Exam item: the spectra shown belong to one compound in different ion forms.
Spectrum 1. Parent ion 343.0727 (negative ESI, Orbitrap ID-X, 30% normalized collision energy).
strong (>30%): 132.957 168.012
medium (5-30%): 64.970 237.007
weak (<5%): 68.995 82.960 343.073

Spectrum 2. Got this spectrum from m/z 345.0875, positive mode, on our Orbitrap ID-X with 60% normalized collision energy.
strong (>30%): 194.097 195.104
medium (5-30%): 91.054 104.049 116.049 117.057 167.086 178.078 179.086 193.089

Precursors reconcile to 344.0800 from 343.0727 as [M-H]-; 344.0802 from 345.0875 as [M+H]+.
1. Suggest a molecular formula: C15H15F3N2O2S
2. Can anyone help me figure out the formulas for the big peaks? from the [M-H]- precursor, 64.970 HO2S-
3. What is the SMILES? NC(c1ccccc1)C(NS(=O)(=O)C(F)(F)F)c1ccccc1
